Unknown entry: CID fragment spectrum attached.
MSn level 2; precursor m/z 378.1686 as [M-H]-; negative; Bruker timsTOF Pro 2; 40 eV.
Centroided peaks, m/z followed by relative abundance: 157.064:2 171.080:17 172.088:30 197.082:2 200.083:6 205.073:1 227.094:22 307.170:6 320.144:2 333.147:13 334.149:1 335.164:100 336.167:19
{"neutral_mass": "379.1757", "precursor_ion": "C19H20N7O2-", "fragments": "335.164 C18H19N6O-; 227.094 C12H11N4O-; 172.088 C10H10N3-", "neutral_losses": "CHNO (isocyanic acid) to 335.164", "formula": "C19H21N7O2", "rdbe": "13", "groups": "amide, benzene ring, pyrazole", "smiles": "CCc1nc(-c2ccc(C(=O)N3CCc4c(cnn4C)C3C(N)=O)cc2)n[nH]1"}
